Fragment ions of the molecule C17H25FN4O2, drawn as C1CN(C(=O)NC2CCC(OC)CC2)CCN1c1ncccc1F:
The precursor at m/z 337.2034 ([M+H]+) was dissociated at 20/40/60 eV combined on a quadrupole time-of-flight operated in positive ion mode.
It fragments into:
182.110	100	C9H13FN3+
139.067	100	C7H8FN2+
112.057	6
81.070	6	C6H9+
113.052	6	C5H6FN2+
96.025	6	C5H3FN+
208.089	4	C10H11FN3O+
119.061	4
Collision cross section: 176.9
